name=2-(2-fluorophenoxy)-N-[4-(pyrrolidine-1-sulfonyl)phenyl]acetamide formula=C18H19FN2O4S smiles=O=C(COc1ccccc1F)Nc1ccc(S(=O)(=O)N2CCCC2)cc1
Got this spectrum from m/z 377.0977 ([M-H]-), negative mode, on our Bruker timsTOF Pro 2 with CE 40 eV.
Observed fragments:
{111.025(1.00)(C6H4FO-) 319.092(0.17)(C16H16FN2O2S-) 183.069(0.16) 201.059(0.15) 185.064(0.13) 226.054(0.11) 195.069(0.11) 167.074(0.11) 301.101(0.07)(C16H17N2O2S-) 231.036(0.06) 249.027(0.06) 329.095(0.05) 211.063(0.04) 210.056(0.03) 155.988(0.03) 155.004(0.02)(C6H5NO2S-)}
CCS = 192.1
